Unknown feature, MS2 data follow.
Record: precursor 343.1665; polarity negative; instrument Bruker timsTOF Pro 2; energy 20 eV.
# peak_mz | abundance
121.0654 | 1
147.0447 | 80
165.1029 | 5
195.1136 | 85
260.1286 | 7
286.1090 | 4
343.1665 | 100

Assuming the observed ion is [M-H]-, M is 343.1665 + 1.0073 = 344.1738 Da.
Formula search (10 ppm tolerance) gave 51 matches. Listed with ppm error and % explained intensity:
C19H24N2O4 +0.5 ppm, 100%
C12H24N8O2S -1.5 ppm, 100%
C14H25ClN6O2 +3.0 ppm, 100%
C13H25N6O3P +3.5 ppm, 100%
Equal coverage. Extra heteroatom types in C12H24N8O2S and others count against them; C19H24N2O4 stands (+0.5 ppm, RDBE 9).
Diagnostic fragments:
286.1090 C16H16NO4-, loss of C3H7N
260.1286 C15H18NO3-, loss of C4H5NO
195.1136 C10H15N2O2-, loss of C9H8O2
165.1029 C9H13N2O-, loss of C10H10O3
147.0447 C9H7O2-, loss of C10H16N2O2
Fragment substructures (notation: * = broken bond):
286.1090 *C(=O)C1CC2OCCC2N1C(=O)Cc1ccc(C)c(O)c1
260.1286 *C1CC2OCCC2N1C(=O)Cc1ccc(C)c(O)c1
195.1136 *N1C(C(=O)NC2CC2)CC2OCCC21
147.0447 *C(=O)Cc1ccc(C)c(O)c1
The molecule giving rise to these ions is Cc1ccc(CC(=O)N2C(C(=O)NC3CC3)CC3OCCC32)cc1O (C19H24N2O4).
